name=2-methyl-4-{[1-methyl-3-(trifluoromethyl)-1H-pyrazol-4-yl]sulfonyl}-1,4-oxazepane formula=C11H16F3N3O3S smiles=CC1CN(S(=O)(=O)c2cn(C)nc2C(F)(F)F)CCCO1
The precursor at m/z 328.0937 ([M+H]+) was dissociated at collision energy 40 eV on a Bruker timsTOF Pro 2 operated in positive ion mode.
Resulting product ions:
- big peaks, >30%: 70.065 [C4H8N+]; 86.060 [C4H8NO+]; 212.994 [C5H4F3N2O2S+]
- mid-size peaks, 5-30%: 71.073 [C4H9N+]; 98.098 [C6H12N+]; 115.100 [C6H13NO+]; 146.029; 149.033 [C5H4F3N2+]; 170.002 [C5H4N3O2S+]; 214.991; 222.015
Collision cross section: 159.5
